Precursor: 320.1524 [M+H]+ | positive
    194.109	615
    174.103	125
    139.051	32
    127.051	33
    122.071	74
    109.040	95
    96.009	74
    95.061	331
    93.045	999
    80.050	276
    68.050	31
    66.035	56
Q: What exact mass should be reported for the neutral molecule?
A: 319.1445
Q: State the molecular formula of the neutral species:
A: C15H18FN5O2
Q: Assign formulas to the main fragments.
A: 194.109 C10H13FN3+; 95.061 C5H7N2+; 93.045 C5H5N2+
Q: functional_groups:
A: amide; tertiary amine; pyrrolidine; pyrimidine
Q: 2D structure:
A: CN(CC1CC(F)CN1Cc1cncnc1)C(=O)c1ccon1
Q: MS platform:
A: Bruker timsTOF Pro 2
Q: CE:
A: 40 eV
Q: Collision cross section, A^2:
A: 168.1
